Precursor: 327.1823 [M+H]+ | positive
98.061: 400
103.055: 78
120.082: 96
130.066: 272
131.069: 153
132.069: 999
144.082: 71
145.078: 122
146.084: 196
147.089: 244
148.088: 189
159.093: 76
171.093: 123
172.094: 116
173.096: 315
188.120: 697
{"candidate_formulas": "C15H23FN4O3 (-1.2 ppm), C18H22N4O2 (+2.3 ppm), C15H26ClF3N2 (+4.2 ppm), C13H23ClN8 (+4.9 ppm), C10H27ClN8S (-5.4 ppm); 33 CHNOPSFCl formulas within 10 ppm", "formula": "C18H22N4O2", "fragments": "188.120 C11H14N3+, 173.096 C12H13O+, 132.069 C8H8N2+, 130.066 C9H8N+, 98.061 C5H8NO+", "smiles": "Cc1cc(C)n(-c2cccc(NC(=O)CC3CCCC(=O)N3)c2)n1", "instrument": "Bruker timsTOF Pro 2", "collision_energy": "60 eV", "ccs": "172.6"}
